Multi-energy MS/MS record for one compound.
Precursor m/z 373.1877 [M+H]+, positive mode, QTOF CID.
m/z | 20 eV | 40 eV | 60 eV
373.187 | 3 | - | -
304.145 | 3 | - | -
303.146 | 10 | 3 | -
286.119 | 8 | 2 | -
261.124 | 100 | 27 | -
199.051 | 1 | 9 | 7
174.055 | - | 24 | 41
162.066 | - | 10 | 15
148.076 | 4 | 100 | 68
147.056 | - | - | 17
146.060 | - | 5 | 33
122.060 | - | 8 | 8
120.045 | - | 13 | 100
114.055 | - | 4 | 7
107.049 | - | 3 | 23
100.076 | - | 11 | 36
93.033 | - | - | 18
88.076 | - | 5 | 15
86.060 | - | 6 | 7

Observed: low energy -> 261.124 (C14H17N2O3+) base peak; high energy -> 120.045 (C7H6NO+) base peak.
- MS2 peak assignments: 303.146 C15H19N4O3+; 261.124 C14H17N2O3+; 174.055 C10H8NO2+; 162.066 C8H8N3O+; 148.076 C9H10NO+; 147.056 C8H7N2O+; 146.060 C9H8NO+; 120.045 C7H6NO+
- Provide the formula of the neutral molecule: C19H24N4O4
- Proposed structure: CCCc1nc(CN2CC(C(=O)N3CCOCC3)Oc3ccccc32)no1
